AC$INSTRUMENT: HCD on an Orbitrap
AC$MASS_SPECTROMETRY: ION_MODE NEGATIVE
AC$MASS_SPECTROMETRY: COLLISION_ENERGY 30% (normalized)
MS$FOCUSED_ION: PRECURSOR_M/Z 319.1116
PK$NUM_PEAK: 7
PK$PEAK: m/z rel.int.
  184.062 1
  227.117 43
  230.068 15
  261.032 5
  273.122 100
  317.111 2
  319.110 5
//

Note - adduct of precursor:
[M-H]-
Chemical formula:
C16H20N2O3S
What's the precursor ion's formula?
C16H19N2O3S-
Single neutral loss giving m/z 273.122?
CH2S
How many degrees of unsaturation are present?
8
Suggested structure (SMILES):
CCCOc1ccc(Cc2c(O)nc(SC)[nH]c2=O)cc1C
